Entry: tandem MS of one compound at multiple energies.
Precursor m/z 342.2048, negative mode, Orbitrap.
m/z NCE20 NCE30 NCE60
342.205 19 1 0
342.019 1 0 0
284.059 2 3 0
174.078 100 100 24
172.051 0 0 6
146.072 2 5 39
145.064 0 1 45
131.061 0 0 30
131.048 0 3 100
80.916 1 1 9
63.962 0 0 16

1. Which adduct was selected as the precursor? [M-H]-
2. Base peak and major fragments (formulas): 174.078 C8H8N5-, 146.072 C8H8N3-, 145.064 C8H7N3-, 131.061 C8H7N2-
3. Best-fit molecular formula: C17H25N7O
4. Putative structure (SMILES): C1(C)CCN(CCNC(=O)Nc2cccc(-n3nnnc3C)c2)CC1
